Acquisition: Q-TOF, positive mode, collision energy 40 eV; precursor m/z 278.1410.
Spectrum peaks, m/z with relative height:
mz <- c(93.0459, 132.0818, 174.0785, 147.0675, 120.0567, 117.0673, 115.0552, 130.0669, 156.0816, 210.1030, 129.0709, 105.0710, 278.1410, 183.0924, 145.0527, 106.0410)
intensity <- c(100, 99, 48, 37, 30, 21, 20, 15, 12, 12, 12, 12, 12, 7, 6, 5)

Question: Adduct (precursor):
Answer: [M+H]+
Question: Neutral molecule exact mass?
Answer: 277.1327
Question: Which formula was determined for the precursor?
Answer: C16H16N5+
Question: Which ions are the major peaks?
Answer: 210.1030 C13H12N3+; 174.0785 C8H8N5+; 147.0675 C7H7N4+; 132.0818 C9H10N+; 130.0669 C9H8N+; 120.0567 C6H6N3+; 115.0552 C9H7+; 105.0710 C8H9+
Question: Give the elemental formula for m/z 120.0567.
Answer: C6H6N3+
Question: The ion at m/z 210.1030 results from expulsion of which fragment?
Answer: C3H4N2
Question: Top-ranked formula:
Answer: C16H15N5
Question: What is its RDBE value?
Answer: 12
Question: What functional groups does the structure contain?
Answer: aniline nitrogen, benzene ring, pyrazole
Question: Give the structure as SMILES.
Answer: N1(c2cncc(-n3cccn3)n2)CCc2ccccc2C1
